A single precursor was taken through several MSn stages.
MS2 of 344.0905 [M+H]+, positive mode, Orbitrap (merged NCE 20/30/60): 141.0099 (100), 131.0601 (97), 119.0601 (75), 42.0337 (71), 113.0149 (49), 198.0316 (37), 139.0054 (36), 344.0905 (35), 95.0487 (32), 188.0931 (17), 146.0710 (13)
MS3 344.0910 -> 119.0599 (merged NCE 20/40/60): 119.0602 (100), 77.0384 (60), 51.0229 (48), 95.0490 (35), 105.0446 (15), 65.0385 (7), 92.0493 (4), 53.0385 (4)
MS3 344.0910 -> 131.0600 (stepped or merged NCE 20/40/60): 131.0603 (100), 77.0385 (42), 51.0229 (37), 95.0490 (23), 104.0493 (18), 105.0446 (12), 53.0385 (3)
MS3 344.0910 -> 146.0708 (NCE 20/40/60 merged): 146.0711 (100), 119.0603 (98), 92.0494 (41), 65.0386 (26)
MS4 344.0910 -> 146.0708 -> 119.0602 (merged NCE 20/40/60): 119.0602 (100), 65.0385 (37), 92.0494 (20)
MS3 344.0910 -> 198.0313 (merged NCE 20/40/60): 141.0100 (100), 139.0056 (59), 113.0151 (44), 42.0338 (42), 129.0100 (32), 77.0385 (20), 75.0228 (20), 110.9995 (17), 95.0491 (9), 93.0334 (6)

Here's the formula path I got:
C16H15ClN5O2+ -(C7H6N4)-> C9H9ClNO2+
Formula: C16H14ClN5O2
Smiles: O=C(COc1ccc(Cl)cc1)NCc1nnnn1-c1ccccc1
